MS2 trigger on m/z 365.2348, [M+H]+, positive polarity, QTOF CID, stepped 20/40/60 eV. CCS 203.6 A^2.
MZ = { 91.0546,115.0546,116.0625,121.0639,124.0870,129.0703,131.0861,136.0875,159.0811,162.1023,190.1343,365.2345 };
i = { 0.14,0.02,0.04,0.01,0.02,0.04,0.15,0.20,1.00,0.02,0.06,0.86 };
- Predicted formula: C22H28N4O
- SMILES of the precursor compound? CCc1cc(N2CCC(NC(=O)c3ccc4c(c3)CCCC4)CC2)ncn1
